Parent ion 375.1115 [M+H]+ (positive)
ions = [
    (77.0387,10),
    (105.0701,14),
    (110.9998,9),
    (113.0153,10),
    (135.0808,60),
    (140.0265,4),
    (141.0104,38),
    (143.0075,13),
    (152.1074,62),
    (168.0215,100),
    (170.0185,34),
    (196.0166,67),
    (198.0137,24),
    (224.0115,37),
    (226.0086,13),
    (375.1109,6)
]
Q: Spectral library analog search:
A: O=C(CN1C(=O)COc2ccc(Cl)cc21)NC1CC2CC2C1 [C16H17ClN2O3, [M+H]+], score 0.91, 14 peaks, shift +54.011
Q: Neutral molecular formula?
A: C19H19ClN2O4
Q: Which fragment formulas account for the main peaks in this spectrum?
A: 196.0166 C9H7ClNO2+; 168.0215 C8H7ClNO+; 152.1074 C9H14NO+; 141.0104 C7H6ClO+; 135.0808 C9H11O+
Q: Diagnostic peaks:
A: 77.0387 = phenyl
Q: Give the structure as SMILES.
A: COc1ccccc1CCNC(=O)CN1C(=O)COc2ccc(Cl)cc21
Q: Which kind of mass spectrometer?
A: Bruker timsTOF Pro 2
Q: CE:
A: 20/40/60 eV combined
Q: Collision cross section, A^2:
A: 180.6
